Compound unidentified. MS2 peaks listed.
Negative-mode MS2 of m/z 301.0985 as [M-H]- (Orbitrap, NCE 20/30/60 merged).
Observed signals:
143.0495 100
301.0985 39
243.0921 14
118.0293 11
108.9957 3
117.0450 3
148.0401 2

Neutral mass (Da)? 302.1055
Elemental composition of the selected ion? C19H13N2O2-
Key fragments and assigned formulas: 143.0495 C10H7O-; 118.0293 C7H4NO-
m/z 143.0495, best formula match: C10H7O-
Mass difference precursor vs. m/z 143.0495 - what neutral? C9H6N2O
Q: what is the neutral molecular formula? C19H14N2O2
How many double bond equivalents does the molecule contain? 14
Functional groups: amide; nitrile; benzene ring
Please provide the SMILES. N#Cc1ccccc1NC(=O)COc1ccc2ccccc2c1
